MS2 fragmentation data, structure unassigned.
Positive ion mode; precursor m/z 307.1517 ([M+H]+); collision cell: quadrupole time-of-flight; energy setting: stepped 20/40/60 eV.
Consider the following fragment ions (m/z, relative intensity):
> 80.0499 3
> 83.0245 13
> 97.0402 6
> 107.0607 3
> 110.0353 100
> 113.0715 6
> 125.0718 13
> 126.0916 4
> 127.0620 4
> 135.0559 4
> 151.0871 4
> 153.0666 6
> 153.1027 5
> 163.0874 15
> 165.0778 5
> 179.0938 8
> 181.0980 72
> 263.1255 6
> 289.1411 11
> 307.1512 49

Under [M+H]+, neutral M equals 307.1517 - 1.0073 = 306.1444 Da.
Searched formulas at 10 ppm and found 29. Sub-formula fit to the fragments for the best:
C13H18N6O3 +1.3 ppm, 93%
C10H19FN6O4 -2.5 ppm, 79%
C8H19ClN10O +4.1 ppm, 92%
C11H23N4O4P -4.1 ppm, 88%
C10H22N6O3S -9.8 ppm, 79%
In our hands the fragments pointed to C13H18N6O3: +1.3 ppm, RDBE 8.
Taking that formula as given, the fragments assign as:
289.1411 C13H17N6O2+, loss of water (H2O)
181.0980 C9H13N2O2+, loss of C4H6N4O
179.0938 C8H11N4O+, loss of C5H8N2O2
163.0874 C9H11N2O+, loss of C4H8N4O2
125.0718 C6H9N2O+, loss of C7H10N4O2
110.0353 C4H4N3O+, loss of C9H15N3O2
83.0245 C3H3N2O+, loss of C10H16N4O2
Observed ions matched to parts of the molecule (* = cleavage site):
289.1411 *CC(NC(=O)c1cnn(C)n1)C(C*)Oc1cnn(CC)c1
181.0980 *C1COCC1Oc1cnn(CC)c1
125.0718 *C(*)Oc1cnn(CC)c1
110.0353 *C(=O)c1cnn(C)n1
Verdict: N-[(3S,4S)-4-[(1-ethyl-1H-pyrazol-4-yl)oxy]oxolan-3-yl]-2-methyl-2H-1,2,3-triazole-4-carboxamide, formula C13H18N6O3, SMILES CCn1cc(OC2COCC2NC(=O)c2cnn(C)n2)cn1.
